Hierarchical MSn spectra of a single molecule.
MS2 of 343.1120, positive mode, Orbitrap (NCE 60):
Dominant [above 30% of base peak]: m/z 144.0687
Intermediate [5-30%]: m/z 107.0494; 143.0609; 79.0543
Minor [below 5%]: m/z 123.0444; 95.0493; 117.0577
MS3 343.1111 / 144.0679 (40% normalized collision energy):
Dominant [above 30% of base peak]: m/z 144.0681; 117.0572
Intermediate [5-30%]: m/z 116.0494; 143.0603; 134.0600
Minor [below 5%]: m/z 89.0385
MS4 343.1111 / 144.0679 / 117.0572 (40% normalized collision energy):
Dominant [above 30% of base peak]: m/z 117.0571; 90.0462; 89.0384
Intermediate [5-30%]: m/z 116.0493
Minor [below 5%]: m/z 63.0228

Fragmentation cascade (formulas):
C18H19N2O3S+, minus C9H11O3S gives C9H8N2+, minus CHN gives C8H7N+
Adduct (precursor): [M+H]+. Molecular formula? C18H18N2O3S. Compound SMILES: CCOc1cc(C)ccc1S(=O)(=O)Nc1cccc2cccnc12.
